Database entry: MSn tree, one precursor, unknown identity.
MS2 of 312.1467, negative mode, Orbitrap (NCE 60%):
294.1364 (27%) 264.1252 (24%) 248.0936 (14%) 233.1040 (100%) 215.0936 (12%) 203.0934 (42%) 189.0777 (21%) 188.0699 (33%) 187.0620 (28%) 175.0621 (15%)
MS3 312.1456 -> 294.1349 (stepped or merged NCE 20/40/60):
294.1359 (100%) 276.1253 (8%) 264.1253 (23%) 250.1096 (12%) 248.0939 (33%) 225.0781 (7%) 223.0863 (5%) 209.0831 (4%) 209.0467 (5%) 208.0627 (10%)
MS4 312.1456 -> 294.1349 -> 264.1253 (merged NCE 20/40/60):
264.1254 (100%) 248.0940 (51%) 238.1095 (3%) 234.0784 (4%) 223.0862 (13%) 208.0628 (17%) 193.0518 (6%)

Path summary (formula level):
C16H18N5O2- -(H2O)-> C16H16N5O- -(CH2O)-> C15H14N5-
Note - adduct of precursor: [M-H]-
What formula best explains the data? C16H19N5O2
Proposed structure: Cc1nc(N2CCOCC2)nc(C)c1NC(=O)c1ccncc1
